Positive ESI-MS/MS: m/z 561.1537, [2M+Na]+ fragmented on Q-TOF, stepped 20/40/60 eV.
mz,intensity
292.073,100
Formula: C13H16ClNO3
